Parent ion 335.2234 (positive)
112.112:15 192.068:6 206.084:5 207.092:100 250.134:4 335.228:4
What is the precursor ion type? [M+H]+
Give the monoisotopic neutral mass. 334.2157
Deduce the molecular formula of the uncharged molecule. C21H26N4
What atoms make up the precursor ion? C21H27N4+
Major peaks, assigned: 250.134 C16H16N3+; 207.092 C14H11N2+; 206.084 C14H10N2+; 192.068 C13H8N2+; 112.112 C7H14N+
Structure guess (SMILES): CCN1CCC(NCc2ccc(-n3cnc4ccccc43)cc2)CC1
Name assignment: N-{[4-(1H-1,3-benzodiazol-1-yl)phenyl]methyl}-1-ethylpiperidin-4-amine
Which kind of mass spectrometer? Bruker timsTOF Pro 2
Energy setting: 40 eV
Collision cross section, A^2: 190.5
